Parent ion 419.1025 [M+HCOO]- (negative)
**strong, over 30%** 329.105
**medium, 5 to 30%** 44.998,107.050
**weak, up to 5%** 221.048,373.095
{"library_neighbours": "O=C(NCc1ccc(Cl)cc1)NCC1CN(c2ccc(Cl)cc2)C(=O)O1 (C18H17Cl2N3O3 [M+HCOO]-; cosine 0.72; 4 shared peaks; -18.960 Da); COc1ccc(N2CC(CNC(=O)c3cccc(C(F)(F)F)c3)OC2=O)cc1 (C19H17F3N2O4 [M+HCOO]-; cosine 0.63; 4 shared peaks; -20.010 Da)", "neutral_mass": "374.1033", "candidate_formulas": "C16H20ClFN2O5 (-0.5 ppm), C19H19ClN2O4 (+2.6 ppm), C14H24F2O5S2 (+2.6 ppm), C11H20ClF5N2O4 (+3.0 ppm), C13H20F2O10 (+4.9 ppm); 72 CHNOPSFCl formulas within 5 ppm", "formula": "C19H19ClN2O4", "groups": "amide, carbamate, benzene ring, aryl chloride", "smiles": "Cc1ccccc1OCC(=O)NCC1CN(c2cccc(Cl)c2)C(=O)O1", "instrument": "Orbitrap ID-X", "collision_energy": "15% (normalized)"}
